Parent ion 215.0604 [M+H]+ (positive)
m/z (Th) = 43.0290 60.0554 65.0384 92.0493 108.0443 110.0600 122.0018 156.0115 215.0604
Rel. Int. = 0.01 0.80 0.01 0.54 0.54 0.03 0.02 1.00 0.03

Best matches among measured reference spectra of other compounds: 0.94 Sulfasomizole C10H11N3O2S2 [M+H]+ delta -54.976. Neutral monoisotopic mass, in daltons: 214.0524. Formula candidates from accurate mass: C7H7F5N2 (+0.9 ppm), C8H16Cl2O2 (+1.8 ppm), C7H16ClO3P (+2.6 ppm), C7H10N4O2S (+3.2 ppm); 7 CHNOPSFCl formulas within 5 ppm. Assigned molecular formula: C7H10N4O2S. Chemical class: Benzenoids > Benzene and substituted derivatives > Benzenesulfonamides. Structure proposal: NC(N)=NS(=O)(=O)c1ccc(N)cc1. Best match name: sulfaguanidine. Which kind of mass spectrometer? Orbitrap ID-X. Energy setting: NCE 30.
